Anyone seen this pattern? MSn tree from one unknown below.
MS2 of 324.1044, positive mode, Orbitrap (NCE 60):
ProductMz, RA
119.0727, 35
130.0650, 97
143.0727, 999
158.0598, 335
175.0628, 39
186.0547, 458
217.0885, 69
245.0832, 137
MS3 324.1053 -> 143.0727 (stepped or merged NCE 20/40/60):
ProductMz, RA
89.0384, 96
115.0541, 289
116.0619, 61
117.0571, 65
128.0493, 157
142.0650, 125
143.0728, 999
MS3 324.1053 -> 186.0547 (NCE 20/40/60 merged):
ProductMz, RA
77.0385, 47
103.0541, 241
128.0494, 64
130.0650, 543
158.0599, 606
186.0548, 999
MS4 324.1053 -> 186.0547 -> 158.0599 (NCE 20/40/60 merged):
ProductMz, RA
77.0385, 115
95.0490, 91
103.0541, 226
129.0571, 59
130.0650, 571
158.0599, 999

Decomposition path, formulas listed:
C19H18NO2S+ -(C9H9O2S)-> C10H9N+
C19H18NO2S+ -(C8H10S)-> C11H8NO2+ -(CO)-> C10H8NO+
Q: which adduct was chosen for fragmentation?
[M+H]+
What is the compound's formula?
C19H17NO2S
Write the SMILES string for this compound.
CCOC(=O)c1cc2ccccc2nc1CSc1ccccc1
